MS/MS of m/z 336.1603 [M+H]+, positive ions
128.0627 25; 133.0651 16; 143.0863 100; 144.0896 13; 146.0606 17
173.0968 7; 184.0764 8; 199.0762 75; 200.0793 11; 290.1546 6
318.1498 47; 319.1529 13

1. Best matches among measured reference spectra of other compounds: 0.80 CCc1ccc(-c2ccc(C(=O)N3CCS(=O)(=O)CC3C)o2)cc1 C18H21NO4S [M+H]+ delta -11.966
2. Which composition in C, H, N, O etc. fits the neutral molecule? C21H21NO3
3. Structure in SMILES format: CCc1ccc(-c2ccc(C(=O)Nc3cc(CO)ccc3C)o2)cc1
4. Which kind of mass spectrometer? Bruker timsTOF Pro 2
5. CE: stepped 20/40/60 eV
6. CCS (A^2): 190.0
